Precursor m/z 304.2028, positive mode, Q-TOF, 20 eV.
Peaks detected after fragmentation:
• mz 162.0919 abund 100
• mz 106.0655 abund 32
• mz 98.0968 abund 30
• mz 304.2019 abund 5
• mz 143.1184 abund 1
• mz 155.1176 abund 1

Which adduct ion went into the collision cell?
[M+H]+
Fragment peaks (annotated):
162.0919 C10H12NO+, 106.0655 C7H8N+, 98.0968 C6H12N+
What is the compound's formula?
C17H25N3O2
Substructures:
amide, primary amine, benzene ring
Elucidated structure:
CCNC(=O)c1ccc(CNC(=O)C2(N)CCCCC2)cc1
